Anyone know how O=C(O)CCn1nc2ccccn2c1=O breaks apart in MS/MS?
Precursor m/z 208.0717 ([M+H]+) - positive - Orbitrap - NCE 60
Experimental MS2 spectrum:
m/z	INTENSITY	ion
136.0512	100	C6H6N3O+
93.0451	33
96.0447	25
55.0180	17	C3H3O+
94.0529	16
111.0557	5
108.0561	4	C5H6N3+
78.0340	3
